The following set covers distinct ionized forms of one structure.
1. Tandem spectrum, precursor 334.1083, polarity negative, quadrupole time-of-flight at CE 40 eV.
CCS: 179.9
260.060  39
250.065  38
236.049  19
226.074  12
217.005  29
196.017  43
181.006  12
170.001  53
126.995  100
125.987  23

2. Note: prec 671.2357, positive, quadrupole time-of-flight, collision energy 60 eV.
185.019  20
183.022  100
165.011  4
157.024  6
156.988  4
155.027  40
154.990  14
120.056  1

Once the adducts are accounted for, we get 335.1156 from 334.1083 as [M-H]-, 335.1142 from 671.2357 as [2M+H]+.
1. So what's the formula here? C15H18ClN5O2
2. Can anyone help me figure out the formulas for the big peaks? from the [M-H]- precursor, 250.065 C13H13ClNO2-; 217.005 C12H6ClO2-; 196.017 C9H7ClNO2-; 170.001 C7H5ClNO2-; 126.995 C6H4ClO-
3. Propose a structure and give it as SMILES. N1(C(=O)c2ccc(Cl)cc2OCC)CCCC(c2nn[nH]n2)C1
4. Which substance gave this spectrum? 1-(4-chloro-2-ethoxybenzoyl)-3-(2H-1,2,3,4-tetrazol-5-yl)piperidine
